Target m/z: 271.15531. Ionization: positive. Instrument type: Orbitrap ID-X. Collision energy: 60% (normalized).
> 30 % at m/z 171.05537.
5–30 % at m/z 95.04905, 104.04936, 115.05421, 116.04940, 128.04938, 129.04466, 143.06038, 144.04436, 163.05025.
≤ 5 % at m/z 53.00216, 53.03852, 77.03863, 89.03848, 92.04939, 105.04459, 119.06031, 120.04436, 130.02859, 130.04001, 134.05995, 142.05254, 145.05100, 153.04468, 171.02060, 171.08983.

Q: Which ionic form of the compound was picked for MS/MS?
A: [M+H]+
Q: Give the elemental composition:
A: C15H18N4O
Q: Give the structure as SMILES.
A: CC1CN(C(=O)c2cnn(-c3ccccc3)c2)CCN1
